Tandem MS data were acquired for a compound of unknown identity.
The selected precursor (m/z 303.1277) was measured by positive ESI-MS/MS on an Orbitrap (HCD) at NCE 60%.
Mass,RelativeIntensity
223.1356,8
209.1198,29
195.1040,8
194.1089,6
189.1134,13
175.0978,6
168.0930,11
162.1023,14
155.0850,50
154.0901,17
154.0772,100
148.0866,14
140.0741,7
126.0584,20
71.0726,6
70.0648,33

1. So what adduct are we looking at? [M+H]+
2. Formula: C12H19FN4O2S
3. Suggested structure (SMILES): CCc1ncnc(N2CCC(N(C)S(C)(=O)=O)C2)c1F
